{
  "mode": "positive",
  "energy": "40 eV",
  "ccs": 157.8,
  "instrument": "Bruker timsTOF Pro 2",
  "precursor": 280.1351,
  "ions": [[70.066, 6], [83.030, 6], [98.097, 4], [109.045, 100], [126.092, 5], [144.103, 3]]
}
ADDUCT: [M+H]+
FORMULA: C15H18FNO3
GROUPS: carboxylic acid; amide; benzene ring; aryl fluoride
SMILES: CC(CN(C(=O)Cc1ccccc1F)C1CC1)C(=O)O
NAME: 3-[N-cyclopropyl-2-(2-fluorophenyl)acetamido]-2-methylpropanoic acid
